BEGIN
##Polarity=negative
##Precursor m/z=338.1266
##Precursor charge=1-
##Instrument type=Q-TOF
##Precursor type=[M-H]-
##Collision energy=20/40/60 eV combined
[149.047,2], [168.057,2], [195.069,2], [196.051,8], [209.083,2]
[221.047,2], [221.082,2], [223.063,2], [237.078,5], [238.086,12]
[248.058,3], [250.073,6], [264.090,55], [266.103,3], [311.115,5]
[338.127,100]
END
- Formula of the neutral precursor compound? C17H17N5O3
- Compound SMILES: COCC(=O)N1CCc2cc(Nc3ncnc4onc(C)c34)ccc21
